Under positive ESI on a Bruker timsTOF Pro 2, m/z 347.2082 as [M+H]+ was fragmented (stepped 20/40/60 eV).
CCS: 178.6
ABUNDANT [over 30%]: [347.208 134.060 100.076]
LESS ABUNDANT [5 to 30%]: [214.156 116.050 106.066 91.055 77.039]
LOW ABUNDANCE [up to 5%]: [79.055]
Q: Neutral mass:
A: 346.2005
Q: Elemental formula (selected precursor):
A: C18H27N4O3+
Q: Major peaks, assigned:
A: 134.060 C8H8NO+; 116.050 C8H6N+; 106.066 C7H8N+; 100.076 C5H10NO+; 91.055 C7H7+
Q: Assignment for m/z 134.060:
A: C8H8NO+
Q: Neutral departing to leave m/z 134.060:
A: C10H19N3O2
Q: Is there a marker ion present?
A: 100.076 = methylene-morpholinium; 77.039 = phenyl
Q: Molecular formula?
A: C18H26N4O3
Q: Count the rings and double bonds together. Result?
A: 8
Q: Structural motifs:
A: amide, tertiary amine, aniline nitrogen, benzene ring, piperazine, morpholine
Q: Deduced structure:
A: CNc1ccccc1C(=O)N1CCN(C(=O)CN2CCOCC2)CC1
